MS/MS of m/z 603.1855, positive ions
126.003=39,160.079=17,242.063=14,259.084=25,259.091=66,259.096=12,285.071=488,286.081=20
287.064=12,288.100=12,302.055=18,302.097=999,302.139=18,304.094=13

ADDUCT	[2M+H]+
FORMULA	C15H15N3O2S
FRAGMENTS	259.091 C14H15N2OS+
SMILES	Cc1nscc1C(=O)N1CCCc2cc(C(N)=O)ccc21
NAME	1-(3-methyl-1,2-thiazole-4-carbonyl)-1,2,3,4-tetrahydroquinoline-6-carboxamide
INSTRUMENT	Bruker timsTOF Pro 2
COLLISION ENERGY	40 eV
CCS	234.3
